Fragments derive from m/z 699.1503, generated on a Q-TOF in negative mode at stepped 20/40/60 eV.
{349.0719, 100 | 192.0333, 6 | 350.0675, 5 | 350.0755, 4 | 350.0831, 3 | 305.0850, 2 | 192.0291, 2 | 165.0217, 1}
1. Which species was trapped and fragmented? [2M-H]-
2. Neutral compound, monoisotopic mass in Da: 350.0782
3. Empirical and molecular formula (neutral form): C15H15ClN4O4
4. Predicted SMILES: Cc1nn(-c2cccc(Cl)c2)nc1C(=O)N1CCOC(C(=O)O)C1
5. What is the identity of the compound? 4-[2-(3-chlorophenyl)-5-methyl-2H-1,2,3-triazole-4-carbonyl]morpholine-2-carboxylic acid
